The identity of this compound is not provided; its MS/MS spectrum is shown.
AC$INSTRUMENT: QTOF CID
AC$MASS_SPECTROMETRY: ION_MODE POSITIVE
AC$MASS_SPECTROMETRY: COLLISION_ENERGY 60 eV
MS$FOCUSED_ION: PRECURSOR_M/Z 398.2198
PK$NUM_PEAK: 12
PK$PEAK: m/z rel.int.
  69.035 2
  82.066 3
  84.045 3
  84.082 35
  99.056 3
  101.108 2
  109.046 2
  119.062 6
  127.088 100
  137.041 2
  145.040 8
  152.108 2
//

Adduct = [M+H]+
Formula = C21H27N5O3
Smiles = CC(CNC(=O)N1CCC(NC(=O)C2CC2)CC1)c1nc(-c2ccccc2)no1
Name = 4-cyclopropaneamido-N-[2-(3-phenyl-1,2,4-oxadiazol-5-yl)propyl]piperidine-1-carboxamide
